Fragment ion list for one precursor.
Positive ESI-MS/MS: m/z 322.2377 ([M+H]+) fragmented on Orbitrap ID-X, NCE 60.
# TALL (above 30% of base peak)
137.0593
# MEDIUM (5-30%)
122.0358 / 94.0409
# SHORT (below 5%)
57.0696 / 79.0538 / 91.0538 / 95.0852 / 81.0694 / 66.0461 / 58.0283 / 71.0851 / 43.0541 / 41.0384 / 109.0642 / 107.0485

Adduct [M+H]+ -> M = 322.2377 - 1.0073 = 321.2304 Da
The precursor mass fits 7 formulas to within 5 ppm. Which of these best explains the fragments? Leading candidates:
C19H31NO3 +0.1 ppm, 100%
C14H32ClN5O +2.8 ppm, 92%
C12H28FN7O2 +4.9 ppm, 22%
The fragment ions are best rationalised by C19H31NO3 (delta +0.1 ppm, RDBE 5).
Given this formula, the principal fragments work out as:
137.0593 C8H9O2+, loss of C11H23NO
122.0358 C7H6O2+, loss of C12H26NO
94.0409 C6H6O+, loss of C13H26NO2
Class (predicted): Phenols
Natural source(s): Capsicum annuum
Record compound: homodihydrocapsaicin [C19H31NO3] COc1cc(CNC(=O)CCCCCCCC(C)C)ccc1O
